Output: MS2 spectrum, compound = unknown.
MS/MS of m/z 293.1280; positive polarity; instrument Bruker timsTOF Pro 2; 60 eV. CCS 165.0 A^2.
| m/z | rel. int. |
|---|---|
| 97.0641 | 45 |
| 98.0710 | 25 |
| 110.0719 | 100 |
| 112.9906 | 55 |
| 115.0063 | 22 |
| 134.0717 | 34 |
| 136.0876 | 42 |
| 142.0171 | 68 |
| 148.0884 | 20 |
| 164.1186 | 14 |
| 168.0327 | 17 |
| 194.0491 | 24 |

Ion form [M+H]+; neutral M computed as 293.1280 - 1.0073 = 292.1207.
How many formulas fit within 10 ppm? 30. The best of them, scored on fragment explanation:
C8H14F2N8O2 -0.2 ppm, 96%
C13H17ClN6 +1.4 ppm, 100%
C9H18FN6O2P -1.9 ppm, 95%
C15H17FN2O3 -5.5 ppm, 91%
We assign C13H17ClN6, which fits the MS/MS peaks best (+1.4 ppm; RDBE = 8).
Key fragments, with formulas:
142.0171 C5H5ClN3+, loss of C8H13N3
136.0876 C7H10N3+, loss of C6H8ClN3
112.9906 C4H2ClN2+, loss of C9H16N4
110.0719 C5H8N3+, loss of C8H10ClN3
97.0641 C4H7N3+, loss of C9H11ClN3
Fragment-to-structure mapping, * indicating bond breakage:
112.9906 *c1ncc(Cl)cn1
110.0719 *C(*)Cc1nncn1C
97.0641 *Cc1nncn1C
Result: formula C13H17ClN6, SMILES Cn1cnnc1CC1CCN(c2ncc(Cl)cn2)CC1
